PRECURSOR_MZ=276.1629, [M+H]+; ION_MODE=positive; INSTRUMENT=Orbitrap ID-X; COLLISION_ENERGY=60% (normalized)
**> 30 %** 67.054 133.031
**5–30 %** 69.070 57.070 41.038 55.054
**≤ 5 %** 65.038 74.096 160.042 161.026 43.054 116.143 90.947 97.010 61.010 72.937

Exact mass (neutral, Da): 275.1555
Which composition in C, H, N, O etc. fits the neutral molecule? C13H25NO3S
Which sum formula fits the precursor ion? C13H26NO3S+
Can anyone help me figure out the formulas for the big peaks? 133.031 C5H9O2S+; 74.096 C4H12N+; 69.070 C5H9+; 67.054 C5H7+; 65.038 C5H5+; 57.070 C4H9+; 55.054 C4H7+; 41.038 C3H5+
DBE: 2
Compound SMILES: CC(C)CN(C(=O)C1CCS(=O)(=O)CC1)C(C)C
